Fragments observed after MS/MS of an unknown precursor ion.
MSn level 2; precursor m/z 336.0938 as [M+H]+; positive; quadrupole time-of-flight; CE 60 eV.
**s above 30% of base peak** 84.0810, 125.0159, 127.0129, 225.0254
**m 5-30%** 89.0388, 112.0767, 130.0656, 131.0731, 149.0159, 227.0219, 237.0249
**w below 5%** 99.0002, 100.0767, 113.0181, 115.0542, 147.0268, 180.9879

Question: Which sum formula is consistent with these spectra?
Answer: C16H18ClN3OS
Question: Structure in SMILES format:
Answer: O=C(Nc1ncc(Cc2cccc(Cl)c2)s1)C1CCCNC1
